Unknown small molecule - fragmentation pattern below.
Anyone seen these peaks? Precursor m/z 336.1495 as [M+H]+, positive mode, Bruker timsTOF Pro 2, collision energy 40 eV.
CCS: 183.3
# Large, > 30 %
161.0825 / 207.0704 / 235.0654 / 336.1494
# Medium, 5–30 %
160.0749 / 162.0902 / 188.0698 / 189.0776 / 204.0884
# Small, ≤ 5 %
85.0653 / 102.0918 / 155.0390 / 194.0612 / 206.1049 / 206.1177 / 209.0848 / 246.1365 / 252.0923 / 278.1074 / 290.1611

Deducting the [M+H]+ adduct from the precursor gives 336.1495 - 1.0073 = 335.1422 Da.
48 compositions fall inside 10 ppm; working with C15H21N5O2S (+1.9 ppm; RDBE 8).
Formulas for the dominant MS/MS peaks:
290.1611 C14H20N5O2+, loss of CH2S
246.1365 C12H16N5O+, loss of C3H6OS
235.0654 C10H11N4OS+, loss of C5H11NO
207.0704 C9H11N4S+, loss of C6H11NO2
204.0884 C9H10N5O+, loss of C6H12OS
189.0776 C9H9N4O+, loss of C6H13NOS
161.0825 C8H9N4+, loss of C7H13NO2S
Portions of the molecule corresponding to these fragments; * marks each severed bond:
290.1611 *c1nc2nc(C)c(CC(=O)NCC3CCCO3)c(C)n2n1
235.0654 *C(=O)Cc1c(C)nc2nc(SC)nn2c1C
207.0704 *Cc1c(C)nc2nc(SC)nn2c1C
204.0884 *NC(=O)Cc1c(C)nc2nc(*)nn2c1C
Everything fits CSc1nc2nc(C)c(CC(=O)NCC3CCCO3)c(C)n2n1, a C15H21N5O2S molecule.
Spatial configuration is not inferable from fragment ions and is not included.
